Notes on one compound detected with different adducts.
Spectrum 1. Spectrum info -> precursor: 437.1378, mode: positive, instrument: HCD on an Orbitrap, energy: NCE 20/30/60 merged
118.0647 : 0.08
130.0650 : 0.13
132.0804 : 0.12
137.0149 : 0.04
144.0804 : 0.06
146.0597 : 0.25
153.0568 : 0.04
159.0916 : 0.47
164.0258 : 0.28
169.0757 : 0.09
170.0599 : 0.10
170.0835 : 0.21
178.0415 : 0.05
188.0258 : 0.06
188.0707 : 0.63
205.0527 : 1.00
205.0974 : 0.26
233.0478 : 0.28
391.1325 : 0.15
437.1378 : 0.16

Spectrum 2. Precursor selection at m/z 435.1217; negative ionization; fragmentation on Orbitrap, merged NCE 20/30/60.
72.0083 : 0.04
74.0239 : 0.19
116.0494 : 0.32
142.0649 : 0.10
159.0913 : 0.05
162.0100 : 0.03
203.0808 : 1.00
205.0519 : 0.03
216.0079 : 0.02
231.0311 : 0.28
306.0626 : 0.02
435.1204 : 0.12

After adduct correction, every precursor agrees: 436.1305 from 437.1378 as [M+H]+; 436.1290 from 435.1217 as [M-H]-.
FORMULA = C23H21ClN4O3
FRAGMENTS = from the [M-H]- precursor, 203.0808 C11H11N2O2-; 159.0913 C10H11N2-; 142.0649 C10H8N-; 116.0494 C8H6N-; 74.0239 C2H4NO2-
SMILES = Cc1[nH]nc(-c2ccc(Cl)cc2)c1CC(=O)NC(Cc1c[nH]c2ccccc12)C(=O)O
